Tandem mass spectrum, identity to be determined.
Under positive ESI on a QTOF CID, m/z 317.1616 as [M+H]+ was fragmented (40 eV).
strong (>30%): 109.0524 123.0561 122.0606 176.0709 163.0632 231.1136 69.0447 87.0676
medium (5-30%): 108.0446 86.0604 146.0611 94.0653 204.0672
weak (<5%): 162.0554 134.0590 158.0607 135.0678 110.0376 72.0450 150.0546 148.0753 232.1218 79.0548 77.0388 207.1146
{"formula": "C16H20N4O3", "name": "N-{4-[(dimethylcarbamoyl)methoxy]phenyl}-3-(1H-pyrazol-1-yl)propanamide", "smiles": "CN(C)C(=O)COc1ccc(NC(=O)CCn2cccn2)cc1"}
